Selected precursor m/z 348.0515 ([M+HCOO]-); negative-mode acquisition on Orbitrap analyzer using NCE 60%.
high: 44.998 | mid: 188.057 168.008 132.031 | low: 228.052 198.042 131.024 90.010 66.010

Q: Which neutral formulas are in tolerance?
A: C10H11ClFN5O3 (-0.5 ppm), C8H7F2N7O4 (+1.8 ppm), C15H10FNO5 (-3.3 ppm), C8H15FNO8P (+4.5 ppm); 29 CHNOPSFCl formulas within 5 ppm
Q: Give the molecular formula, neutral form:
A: C10H11ClFN5O3
Q: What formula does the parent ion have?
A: C11H12ClFN5O5-
Q: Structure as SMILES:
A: Nc1nc(Cl)nc2c1ncn2C1OC(CO)C(O)C1F
Q: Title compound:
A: Clofarabine
